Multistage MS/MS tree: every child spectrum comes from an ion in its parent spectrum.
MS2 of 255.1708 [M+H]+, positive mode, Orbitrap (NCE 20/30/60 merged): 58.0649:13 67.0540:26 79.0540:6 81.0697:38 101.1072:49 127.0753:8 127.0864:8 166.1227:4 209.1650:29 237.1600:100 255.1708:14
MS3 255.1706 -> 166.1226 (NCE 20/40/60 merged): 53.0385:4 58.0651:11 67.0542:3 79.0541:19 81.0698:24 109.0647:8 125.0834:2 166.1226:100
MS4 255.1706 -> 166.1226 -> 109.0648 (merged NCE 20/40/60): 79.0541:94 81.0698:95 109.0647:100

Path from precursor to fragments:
C13H23N2O3+ -(C3H7NO2)-> C10H16NO+ -(C3H7N)-> C7H9O+
{"formula": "C13H22N2O3", "smiles": "C1CN(C(=O)CC2(C(=O)O)CCCC2)CCN1C"}
